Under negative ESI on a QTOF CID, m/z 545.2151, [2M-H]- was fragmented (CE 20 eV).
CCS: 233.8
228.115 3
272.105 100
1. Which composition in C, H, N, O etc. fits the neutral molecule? C14H15N3O3
2. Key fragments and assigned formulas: 272.105 C14H14N3O3-
3. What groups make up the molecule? carboxylic acid; amide; benzene ring; pyrazole
4. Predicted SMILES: CCc1cc(C(=O)Nc2ccc(C)c(C(=O)O)c2)n[nH]1
